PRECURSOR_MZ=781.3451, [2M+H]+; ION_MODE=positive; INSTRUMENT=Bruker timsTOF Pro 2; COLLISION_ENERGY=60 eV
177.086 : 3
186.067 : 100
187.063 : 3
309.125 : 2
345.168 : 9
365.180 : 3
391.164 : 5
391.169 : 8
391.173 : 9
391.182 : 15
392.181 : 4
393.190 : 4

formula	C22H22N4O3
smiles	C1CN(C(=O)c2ccc(-n3cncn3)cc2C)CCC1(C(=O)O)c1ccccc1
